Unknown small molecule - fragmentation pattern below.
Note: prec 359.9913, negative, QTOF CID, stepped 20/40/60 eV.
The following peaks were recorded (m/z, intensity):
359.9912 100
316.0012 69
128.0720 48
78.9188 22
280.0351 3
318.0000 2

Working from [M-H]-: M = 359.9913 + 1.0073 = 360.9986 Da.
Elemental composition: C13H16BrNO4S, +0.7 ppm, RDBE 6.
Interpretation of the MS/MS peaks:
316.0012 C12H15BrNO2S-, loss of carbon dioxide (CO2)
128.0720 C6H10NO2-, loss of C7H5BrO2S
78.9188 Br-, loss of C13H15NO4S; bromide
This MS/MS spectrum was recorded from O=C(O)C1CCCN(S(=O)(=O)Cc2ccccc2Br)C1, which has the formula C13H16BrNO4S.
